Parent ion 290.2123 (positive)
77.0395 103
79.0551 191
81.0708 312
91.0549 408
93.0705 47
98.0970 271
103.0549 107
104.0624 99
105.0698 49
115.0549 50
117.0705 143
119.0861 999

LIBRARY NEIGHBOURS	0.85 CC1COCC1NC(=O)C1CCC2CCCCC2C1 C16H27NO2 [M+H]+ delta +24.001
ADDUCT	[M+H]+
FORMULA	C18H27NO2
FRAGMENTS	119.0861 C9H11+, 98.0970 C6H12N+, 91.0549 C7H7+, 81.0708 C6H9+, 79.0551 C6H7+
SMILES	COC1CCCCC1NC(=O)CCc1ccc(C)cc1C
INSTRUMENT	Bruker timsTOF Pro 2
COLLISION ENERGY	60 eV
CCS	165.6
